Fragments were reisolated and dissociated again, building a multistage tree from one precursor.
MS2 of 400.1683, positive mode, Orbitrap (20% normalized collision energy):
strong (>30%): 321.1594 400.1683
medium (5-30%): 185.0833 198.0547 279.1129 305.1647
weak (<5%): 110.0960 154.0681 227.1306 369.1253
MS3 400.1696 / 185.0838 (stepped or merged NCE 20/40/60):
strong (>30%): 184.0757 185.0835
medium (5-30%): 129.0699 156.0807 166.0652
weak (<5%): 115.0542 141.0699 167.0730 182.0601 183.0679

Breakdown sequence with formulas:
C21H26N3O3S+, minus C9H15N2O2S gives C12H11NO+
{"adduct": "[M+H]+", "formula": "C21H25N3O3S", "smiles": "CN=S1(=O)CCCC2(CCCN2C(=O)c2cccc(Oc3ccccn3)c2)C1"}
